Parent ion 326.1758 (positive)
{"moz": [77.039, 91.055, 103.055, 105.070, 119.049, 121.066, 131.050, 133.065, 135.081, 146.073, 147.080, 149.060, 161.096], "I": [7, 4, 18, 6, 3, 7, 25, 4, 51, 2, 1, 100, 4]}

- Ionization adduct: [M+H]+
- Which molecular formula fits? C20H23NO3
- Precursor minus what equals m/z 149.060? C11H15NO
- Degree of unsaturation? 10
- Structure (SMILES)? C1CCc2ccc(OC)cc2N(C(=O)c2ccc(C)c(CO)c2)C1
- Instrument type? Bruker timsTOF Pro 2
- Energy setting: 40 eV
- Collision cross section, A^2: 182.5
